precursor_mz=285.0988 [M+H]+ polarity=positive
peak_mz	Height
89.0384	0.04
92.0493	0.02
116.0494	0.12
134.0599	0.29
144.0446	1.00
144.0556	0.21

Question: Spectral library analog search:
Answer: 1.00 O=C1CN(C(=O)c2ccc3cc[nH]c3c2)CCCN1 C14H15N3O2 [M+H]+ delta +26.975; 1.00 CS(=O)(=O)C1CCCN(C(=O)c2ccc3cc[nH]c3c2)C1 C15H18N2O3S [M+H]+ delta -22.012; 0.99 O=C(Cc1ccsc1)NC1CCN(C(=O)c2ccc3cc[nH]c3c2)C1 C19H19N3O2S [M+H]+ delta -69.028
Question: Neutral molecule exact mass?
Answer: 284.0909
Question: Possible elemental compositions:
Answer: C13H20Cl2F2 (+1.8 ppm), C14H12N4O3 (+2.1 ppm), C10H17FO8 (+2.7 ppm), C13H17ClN2O3 (-4.4 ppm); 15 CHNOPSFCl formulas within 5 ppm
Question: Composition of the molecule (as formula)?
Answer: C14H12N4O3
Question: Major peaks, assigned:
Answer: 144.0446 C9H6NO+; 116.0494 C8H6N+
Question: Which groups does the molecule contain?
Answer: ester; amide; methoxy; benzene ring; indole; pyrazole
Question: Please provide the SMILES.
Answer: COC(=O)c1[nH]ncc1NC(=O)c1ccc2cc[nH]c2c1
Question: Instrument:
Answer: Orbitrap ID-X
Question: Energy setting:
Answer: stepped or merged NCE 15/20/60
